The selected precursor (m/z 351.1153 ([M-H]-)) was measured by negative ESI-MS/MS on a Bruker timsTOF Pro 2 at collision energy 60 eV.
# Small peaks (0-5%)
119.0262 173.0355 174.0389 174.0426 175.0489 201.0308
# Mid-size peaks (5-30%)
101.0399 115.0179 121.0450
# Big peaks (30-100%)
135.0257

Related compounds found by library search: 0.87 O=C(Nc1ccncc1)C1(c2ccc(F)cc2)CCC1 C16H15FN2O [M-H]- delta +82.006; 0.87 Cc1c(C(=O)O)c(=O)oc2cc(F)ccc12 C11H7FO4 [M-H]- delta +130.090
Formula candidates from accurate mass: C12H19ClF2N6O2 (-0.1 ppm), C20H17FN2O3 (+0.7 ppm), C8H20F3N6O4P (-2.8 ppm); 89 CHNOPSFCl formulas within 10 ppm
Which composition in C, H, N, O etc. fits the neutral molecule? C20H17FN2O3
Give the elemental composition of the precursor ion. C20H16FN2O3-
Fragment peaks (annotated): 201.0308 C10H5N2O3-; 135.0257 C8H4FO-; 121.0450 C8H6F-; 115.0179 C8H3O-; 101.0399 C8H5-
Give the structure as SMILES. CN1C(=O)c2ccc(NC(=O)C3(c4cccc(F)c4)CCC3)cc2C1=O
